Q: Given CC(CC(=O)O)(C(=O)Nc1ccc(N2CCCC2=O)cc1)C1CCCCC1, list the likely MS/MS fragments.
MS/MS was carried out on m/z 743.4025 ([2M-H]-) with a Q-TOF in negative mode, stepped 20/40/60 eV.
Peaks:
pico 371.1975 intens. 1.00 C21H27N2O4-, pico 195.1024 intens. 0.11 C11H15O3-, pico 175.0874 intens. 0.09 C10H11N2O-, pico 353.1862 intens. 0.05 C21H25N2O3-, pico 327.2071 intens. 0.05 C20H27N2O2-
